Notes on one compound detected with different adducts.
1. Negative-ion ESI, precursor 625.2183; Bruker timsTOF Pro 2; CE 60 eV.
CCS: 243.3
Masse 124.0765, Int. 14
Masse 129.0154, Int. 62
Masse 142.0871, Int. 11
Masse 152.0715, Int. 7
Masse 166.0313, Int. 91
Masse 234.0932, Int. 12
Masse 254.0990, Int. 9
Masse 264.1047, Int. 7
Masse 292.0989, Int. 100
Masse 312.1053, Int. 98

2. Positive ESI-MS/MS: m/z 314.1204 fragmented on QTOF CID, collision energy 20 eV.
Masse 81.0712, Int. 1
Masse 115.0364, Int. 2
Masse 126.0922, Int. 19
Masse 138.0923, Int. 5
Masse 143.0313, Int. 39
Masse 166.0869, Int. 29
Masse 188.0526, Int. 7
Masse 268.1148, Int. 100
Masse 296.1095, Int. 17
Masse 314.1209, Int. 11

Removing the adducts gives 313.1128 from 625.2183 as [2M-H]-; 313.1131 from 314.1204 as [M+H]+.
{"formula": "C15H17F2NO4", "fragments": "from the [2M-H]- precursor, 312.1053 C15H16F2NO4-; 292.0989 C15H15FNO4-; 234.0932 C13H13FNO2-; 166.0313 C8H5FNO2-; 124.0765 C7H10NO-", "smiles": "O=C(COc1ccc(F)cc1F)NC1CCC(C(=O)O)CC1"}
